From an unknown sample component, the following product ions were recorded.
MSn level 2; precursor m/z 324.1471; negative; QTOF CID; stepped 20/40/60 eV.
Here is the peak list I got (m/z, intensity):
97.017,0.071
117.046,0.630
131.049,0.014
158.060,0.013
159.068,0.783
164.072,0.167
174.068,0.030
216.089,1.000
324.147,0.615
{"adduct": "[M-H]-", "formula": "C17H19N5O2", "smiles": "O=C(CC1C=CCC1)NCC(=O)Nc1ccc(-n2cncn2)cc1"}
